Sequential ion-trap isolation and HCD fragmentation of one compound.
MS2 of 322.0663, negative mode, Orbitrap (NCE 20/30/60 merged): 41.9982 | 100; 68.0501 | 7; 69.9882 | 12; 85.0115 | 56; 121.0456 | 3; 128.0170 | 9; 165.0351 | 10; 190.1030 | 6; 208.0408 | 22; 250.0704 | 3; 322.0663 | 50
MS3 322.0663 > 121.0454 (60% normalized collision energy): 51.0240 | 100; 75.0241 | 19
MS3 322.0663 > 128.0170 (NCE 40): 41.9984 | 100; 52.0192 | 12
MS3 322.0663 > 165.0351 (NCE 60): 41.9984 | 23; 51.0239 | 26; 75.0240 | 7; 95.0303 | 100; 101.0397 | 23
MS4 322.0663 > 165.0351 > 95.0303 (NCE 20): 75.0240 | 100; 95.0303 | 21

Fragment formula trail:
C14H13FN3O3S- -(C6H7N3O3S)-> C8H6F-
{"adduct": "[M-H]-", "formula": "C14H14FN3O3S", "smiles": "CCc1nnsc1C(=O)NC(CC(=O)O)c1ccc(F)cc1"}
